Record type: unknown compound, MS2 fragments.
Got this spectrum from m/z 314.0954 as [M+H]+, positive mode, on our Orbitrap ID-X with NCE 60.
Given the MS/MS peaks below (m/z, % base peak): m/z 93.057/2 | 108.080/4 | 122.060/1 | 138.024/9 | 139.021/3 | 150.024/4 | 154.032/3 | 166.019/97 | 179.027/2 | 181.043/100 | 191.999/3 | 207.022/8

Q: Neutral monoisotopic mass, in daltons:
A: 313.0885
Q: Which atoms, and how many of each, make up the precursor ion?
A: C16H16N3O2S+
Q: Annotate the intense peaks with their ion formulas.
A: 207.022 C9H7N2O2S+, 191.999 C8H4N2O2S+, 181.043 C8H9N2OS+, 166.019 C7H6N2OS+, 150.024 C7H6N2S+, 138.024 C6H6N2S+, 108.080 C7H10N+
Q: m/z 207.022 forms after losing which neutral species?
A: C7H9N
Q: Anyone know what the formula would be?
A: C16H15N3O2S
Q: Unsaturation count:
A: 11
Q: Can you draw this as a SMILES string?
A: COc1ccc2nc(NC(=O)Nc3cccc(C)c3)sc2c1
